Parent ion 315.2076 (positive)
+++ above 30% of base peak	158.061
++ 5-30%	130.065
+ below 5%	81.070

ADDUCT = [M+H]+
FORMULA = C19H26N2O2
SMILES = Oc1nc2ccccc2cc1CNC(C)(CO)C1CCCCC1
INSTRUMENT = Bruker timsTOF Pro 2
COLLISION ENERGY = 40 eV
CCS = 179.5
